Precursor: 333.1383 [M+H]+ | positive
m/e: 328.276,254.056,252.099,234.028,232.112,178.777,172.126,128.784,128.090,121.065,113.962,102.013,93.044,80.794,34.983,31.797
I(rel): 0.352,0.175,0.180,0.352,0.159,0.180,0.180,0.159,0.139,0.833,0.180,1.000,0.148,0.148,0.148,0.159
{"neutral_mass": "332.1307", "formula": "C16H20N4O2S", "smiles": "COc1ccc(C2CCCCCN2C(=O)Nc2nncs2)cc1", "instrument": "Bruker timsTOF Pro 2", "collision_energy": "40 eV", "ccs": "249.3"}
